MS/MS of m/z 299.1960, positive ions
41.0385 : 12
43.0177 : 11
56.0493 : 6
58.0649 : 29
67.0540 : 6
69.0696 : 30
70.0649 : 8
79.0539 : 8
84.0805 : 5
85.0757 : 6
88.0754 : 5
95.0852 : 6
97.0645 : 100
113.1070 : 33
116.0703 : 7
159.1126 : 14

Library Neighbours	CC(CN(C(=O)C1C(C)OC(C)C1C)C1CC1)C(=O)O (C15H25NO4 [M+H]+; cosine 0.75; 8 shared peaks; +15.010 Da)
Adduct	[M+H]+
Neutral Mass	298.1893
Formula	C15H26N2O4
Precursor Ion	C15H27N2O4+
Fragments	159.1126 C7H15N2O2+; 113.1070 C6H13N2+; 97.0645 C6H9O+; 69.0696 C5H9+; 58.0649 C3H8N+
Smiles	CC1OC(C)C(C(=O)N2CCCN(CC(=O)O)CC2)C1C
Instrument	Orbitrap ID-X
Collision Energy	NCE 60%
